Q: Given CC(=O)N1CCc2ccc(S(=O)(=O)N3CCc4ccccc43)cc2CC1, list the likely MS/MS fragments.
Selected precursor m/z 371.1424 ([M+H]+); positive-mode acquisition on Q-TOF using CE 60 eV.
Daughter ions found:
Product m/z	height	label
118.0655	100	C8H8N+
119.0730	64	C8H9N+
91.0549	11	C7H7+
147.1045	4	C10H13N+
221.1202	2
189.1148	2	C12H15NO+
117.0574	2	C8H7N+
CCS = 176.2
